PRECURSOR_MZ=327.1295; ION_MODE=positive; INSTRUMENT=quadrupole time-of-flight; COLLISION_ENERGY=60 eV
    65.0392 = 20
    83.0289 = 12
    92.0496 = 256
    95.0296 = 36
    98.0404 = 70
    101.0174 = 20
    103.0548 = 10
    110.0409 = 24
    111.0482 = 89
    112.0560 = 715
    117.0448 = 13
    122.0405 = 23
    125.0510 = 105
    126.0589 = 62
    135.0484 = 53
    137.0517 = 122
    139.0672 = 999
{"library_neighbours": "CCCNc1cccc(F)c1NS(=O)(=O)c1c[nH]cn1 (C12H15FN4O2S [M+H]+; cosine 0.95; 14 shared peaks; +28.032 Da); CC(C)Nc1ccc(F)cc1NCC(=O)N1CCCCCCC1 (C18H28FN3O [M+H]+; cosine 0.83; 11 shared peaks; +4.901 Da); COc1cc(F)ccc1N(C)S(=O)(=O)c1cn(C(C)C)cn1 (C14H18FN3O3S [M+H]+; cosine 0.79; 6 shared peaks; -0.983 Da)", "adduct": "[M+H]+", "neutral_mass": "326.1213", "formula": "C14H19FN4O2S", "rdbe": "7", "name": "N-[2-fluoro-6-(propylamino)phenyl]-1,2-dimethyl-1H-imidazole-4-sulfonamide", "smiles": "CCCNc1cccc(F)c1NS(=O)(=O)c1cn(C)c(C)n1"}
